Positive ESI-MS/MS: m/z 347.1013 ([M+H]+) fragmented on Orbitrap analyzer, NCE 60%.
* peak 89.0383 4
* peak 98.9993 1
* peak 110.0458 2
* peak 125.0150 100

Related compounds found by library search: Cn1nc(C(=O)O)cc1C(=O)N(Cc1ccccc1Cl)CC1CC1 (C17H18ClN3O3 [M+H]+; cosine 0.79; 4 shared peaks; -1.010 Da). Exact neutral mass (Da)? 346.0945. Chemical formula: C15H15ClN6O2. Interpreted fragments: 125.0150 C7H6Cl+, 89.0383 C7H5+. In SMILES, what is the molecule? c1(Cl)ccc(CN(C)C(=O)CCc2nc(-c3ncn[nH]3)no2)cc1.
